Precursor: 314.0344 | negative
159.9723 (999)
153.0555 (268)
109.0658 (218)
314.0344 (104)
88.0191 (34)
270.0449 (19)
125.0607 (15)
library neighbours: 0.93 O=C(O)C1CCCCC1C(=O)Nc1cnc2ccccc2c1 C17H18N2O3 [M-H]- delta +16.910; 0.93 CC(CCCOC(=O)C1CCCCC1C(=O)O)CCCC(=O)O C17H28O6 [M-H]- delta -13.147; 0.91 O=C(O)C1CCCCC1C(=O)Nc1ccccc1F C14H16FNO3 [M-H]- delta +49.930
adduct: [M-H]-
formula: C14H15Cl2NO3
smiles: Clc1cc(Cl)cc(NC(=O)C2CCCCC2C(=O)O)c1
name: (1R,2S)-VU0155041
instrument: Orbitrap ID-X, MSn scans merged into one pseudo-MS2
collision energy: merged NCE 20/30/40/60
